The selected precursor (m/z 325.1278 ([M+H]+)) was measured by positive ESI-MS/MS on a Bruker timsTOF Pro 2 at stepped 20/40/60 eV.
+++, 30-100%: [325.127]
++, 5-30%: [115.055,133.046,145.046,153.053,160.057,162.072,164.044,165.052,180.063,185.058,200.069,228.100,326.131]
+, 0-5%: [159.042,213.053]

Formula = C15H15F3N4O
Smiles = CC(C(=O)NC1CC1c1ccccc1C(F)(F)F)n1cncn1
